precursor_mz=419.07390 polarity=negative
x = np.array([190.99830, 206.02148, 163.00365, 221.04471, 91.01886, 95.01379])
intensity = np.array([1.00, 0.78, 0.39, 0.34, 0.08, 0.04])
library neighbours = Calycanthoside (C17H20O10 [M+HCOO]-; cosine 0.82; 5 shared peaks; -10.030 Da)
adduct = [M+Cl]-
formula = C17H20O10
fragments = 221.04471 C11H9O5-; 206.02148 C10H6O5-; 95.01379 C5H3O2-
class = Coumarins and derivatives / Coumarin glycosides
np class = Shikimates and Phenylpropanoids / Coumarins
smiles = COc1cc2ccc(=O)oc2c(OC2OC(CO)C(O)C(O)C2O)c1OC
name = 6,7-dimethoxy-8-[(2S,3R,4S,5S,6R)-3,4,5-trihydroxy-6-(hydroxymethyl)oxan-2-yl]oxychromen-2-one
main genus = Salsola
instrument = Orbitrap ID-X, MSn scans merged into one pseudo-MS2
collision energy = stepped or merged NCE 15/20/40/60
